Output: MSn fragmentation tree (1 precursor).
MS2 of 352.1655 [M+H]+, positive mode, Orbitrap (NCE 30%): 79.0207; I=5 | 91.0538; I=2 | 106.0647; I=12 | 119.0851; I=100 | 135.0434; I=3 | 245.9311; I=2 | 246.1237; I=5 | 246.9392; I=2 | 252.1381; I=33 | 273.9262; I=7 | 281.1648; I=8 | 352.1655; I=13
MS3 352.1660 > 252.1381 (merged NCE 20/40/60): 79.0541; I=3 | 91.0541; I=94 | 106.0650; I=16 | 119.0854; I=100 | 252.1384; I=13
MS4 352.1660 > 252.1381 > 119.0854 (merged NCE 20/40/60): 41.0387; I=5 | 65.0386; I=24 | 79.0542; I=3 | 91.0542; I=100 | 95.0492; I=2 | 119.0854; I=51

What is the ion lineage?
C20H22N3O3+ -(C3H4N2O2)-> C17H18NO+ -(C8H7NO)-> C9H11+
1. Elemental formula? C20H21N3O3
2. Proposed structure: CC(C)(C(=O)Nc1ccc(CC2NC(=O)NC2=O)cc1)c1ccccc1
